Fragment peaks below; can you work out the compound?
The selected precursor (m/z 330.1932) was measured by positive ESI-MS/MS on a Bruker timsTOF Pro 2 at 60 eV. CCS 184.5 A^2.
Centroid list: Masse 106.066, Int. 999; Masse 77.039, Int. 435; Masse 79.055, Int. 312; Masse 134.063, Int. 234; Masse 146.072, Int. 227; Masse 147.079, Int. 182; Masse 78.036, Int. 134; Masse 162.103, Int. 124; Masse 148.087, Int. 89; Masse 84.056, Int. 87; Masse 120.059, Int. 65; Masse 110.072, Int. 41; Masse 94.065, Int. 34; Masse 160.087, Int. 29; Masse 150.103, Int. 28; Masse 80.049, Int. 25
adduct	[M+H]+
formula	C17H23N5O2
groups	amide, alcohol, pyridine
name	5-ethyl-N-{[(1R,2R,4S)-2-hydroxy-4-(4-methyl-4H-1,2,4-triazol-3-yl)cyclopentyl]methyl}pyridine-3-carboxamide
smiles	CCc1cncc(C(=O)NCC2CC(c3nncn3C)CC2O)c1
